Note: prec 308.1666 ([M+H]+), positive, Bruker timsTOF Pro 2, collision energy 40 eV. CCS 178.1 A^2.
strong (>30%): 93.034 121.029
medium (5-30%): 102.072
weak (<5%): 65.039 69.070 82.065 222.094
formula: C17H22FNO3
name: [(2S,4S)-4-fluoro-1-{3-[(3-methylbut-2-en-1-yl)oxy]benzoyl}pyrrolidin-2-yl]methanol
smiles: CC(C)=CCOc1cccc(C(=O)N2CC(F)CC2CO)c1
